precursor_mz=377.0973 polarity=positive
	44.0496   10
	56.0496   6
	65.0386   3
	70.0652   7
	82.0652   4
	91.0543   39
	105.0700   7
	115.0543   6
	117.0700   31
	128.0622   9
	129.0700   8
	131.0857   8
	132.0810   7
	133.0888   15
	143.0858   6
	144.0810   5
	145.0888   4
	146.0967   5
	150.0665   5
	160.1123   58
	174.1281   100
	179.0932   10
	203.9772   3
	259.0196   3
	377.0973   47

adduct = [M+H]+
formula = C17H21BrN4O
class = Phenylpiperidines
groups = tertiary amine; benzene ring; piperidine; aryl bromide
smiles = CN1CC(Nc2cnn(C)c(=O)c2Br)CC(c2ccccc2)C1
instrument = Orbitrap ID-X, MSn scans merged into one pseudo-MS2
collision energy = stepped or merged NCE 20/40/45/60
